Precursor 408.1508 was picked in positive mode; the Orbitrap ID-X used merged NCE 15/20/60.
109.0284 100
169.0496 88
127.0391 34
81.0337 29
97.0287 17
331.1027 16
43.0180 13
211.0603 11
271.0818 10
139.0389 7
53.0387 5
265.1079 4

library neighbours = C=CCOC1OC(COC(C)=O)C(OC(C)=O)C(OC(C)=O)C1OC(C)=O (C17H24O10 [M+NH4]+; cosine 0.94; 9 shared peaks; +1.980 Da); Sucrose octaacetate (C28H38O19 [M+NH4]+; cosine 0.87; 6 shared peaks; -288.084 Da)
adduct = [M+NH4]+
candidate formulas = C11H19N8O6P (+1.2 ppm), C16H22O11 (+2.0 ppm), C17H21ClF6O (-3.9 ppm); 78 CHNOPSFCl formulas within 5 ppm
formula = C16H22O11
precursor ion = C16H26NO11+
fragments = 169.0496 C8H9O4+; 127.0391 C6H7O3+; 109.0284 C6H5O2+; 97.0287 C5H5O2+; 81.0337 C5H5O+
class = Organic acids and derivatives > Carboxylic acids and derivatives
groups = ester
smiles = C(C)(=O)OC1C(COC(C)=O)OC(OC(C)=O)C(OC(C)=O)C1OC(C)=O
name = beta-D-Glucose pentaacetate
reported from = Wendlandia tinctoria
